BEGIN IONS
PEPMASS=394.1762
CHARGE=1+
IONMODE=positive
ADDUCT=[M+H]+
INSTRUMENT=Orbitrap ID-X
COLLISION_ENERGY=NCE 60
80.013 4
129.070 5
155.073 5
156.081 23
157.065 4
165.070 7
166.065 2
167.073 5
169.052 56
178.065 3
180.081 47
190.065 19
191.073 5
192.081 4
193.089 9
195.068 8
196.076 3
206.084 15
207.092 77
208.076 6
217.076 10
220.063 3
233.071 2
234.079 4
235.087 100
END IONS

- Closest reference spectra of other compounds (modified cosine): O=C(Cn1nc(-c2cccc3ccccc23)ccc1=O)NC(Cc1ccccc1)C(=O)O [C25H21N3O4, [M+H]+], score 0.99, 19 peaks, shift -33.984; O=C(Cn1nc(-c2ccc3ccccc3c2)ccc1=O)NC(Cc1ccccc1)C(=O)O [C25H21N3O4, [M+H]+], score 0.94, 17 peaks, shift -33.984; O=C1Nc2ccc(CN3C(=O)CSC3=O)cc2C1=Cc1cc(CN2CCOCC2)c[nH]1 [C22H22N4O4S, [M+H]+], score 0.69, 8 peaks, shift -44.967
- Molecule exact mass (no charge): 393.1689
- Which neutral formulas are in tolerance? C22H23N3O4 (+0.2 ppm), C10H26F2N7O5P (-3.0 ppm), C10H26F3N9S2 (-3.9 ppm), C22H26ClF2NO (+4.6 ppm); 48 CHNOPSFCl formulas within 5 ppm
- Composition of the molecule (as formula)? C22H23N3O4
- Annotate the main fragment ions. 235.087 C15H11N2O+; 217.076 C15H9N2+; 207.092 C14H11N2+; 206.084 C14H10N2+; 129.070 C10H9+
- Key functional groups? carboxylic acid, amide, benzene ring
- Connectivity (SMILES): CC(C)CC(NC(=O)Cn1nc(-c2cccc3ccccc23)ccc1=O)C(=O)O
